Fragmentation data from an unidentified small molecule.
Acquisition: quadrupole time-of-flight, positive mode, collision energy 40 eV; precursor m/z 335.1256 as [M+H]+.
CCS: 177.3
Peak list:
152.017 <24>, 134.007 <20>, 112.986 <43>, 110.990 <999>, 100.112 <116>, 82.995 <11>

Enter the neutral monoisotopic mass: 334.1174
Looking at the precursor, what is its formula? C17H23N2OS2+
Fragmentation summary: 110.990 C5H3OS+; 100.112 C6H14N+
Assign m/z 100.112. C6H14N+
If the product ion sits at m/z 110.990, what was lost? C12H20N2S
Chemical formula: C17H22N2OS2
What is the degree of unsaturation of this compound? 8
Functional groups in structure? amide, tertiary amine, piperidine, thiophene
2D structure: CC1CCN(C(CNC(=O)c2cccs2)c2cccs2)CC1
